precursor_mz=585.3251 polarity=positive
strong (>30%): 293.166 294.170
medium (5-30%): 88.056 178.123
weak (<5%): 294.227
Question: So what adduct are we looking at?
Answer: [2M+H]+
Question: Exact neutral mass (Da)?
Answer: 292.1587
Question: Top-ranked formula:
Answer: C16H21FN2O2
Question: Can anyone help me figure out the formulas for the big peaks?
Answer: 293.166 C16H22FN2O2+; 178.123 C11H16NO+; 88.056 C4H7FN+
Question: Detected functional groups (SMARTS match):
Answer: amide, secondary amine, benzene ring, pyrrolidine
Question: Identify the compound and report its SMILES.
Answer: CCOc1ccc2c(c1)CN(C(=O)C1CC(F)CN1)CC2
Question: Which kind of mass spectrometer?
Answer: Bruker timsTOF Pro 2
Question: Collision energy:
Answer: 40 eV
Question: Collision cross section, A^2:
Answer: 235.1
